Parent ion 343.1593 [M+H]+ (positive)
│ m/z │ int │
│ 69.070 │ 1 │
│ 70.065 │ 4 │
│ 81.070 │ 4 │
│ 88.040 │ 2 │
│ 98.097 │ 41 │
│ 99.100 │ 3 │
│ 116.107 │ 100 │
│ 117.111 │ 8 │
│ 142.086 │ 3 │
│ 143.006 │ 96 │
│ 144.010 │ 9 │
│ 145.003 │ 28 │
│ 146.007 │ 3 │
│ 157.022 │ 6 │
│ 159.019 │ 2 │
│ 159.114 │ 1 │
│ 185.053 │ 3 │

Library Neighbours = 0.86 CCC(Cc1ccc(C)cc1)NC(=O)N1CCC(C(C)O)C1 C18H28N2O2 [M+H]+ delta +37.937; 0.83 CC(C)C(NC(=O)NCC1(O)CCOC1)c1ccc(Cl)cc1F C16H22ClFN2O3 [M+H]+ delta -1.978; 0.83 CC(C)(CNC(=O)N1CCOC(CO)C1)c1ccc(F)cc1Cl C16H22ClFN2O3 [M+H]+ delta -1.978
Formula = C17H24ClFN2O2
Smiles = CC(C)C(NC(=O)N1CCCC(CO)C1)c1ccc(Cl)cc1F
Instrument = Bruker timsTOF Pro 2
Collision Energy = 40 eV
Ccs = 180.0
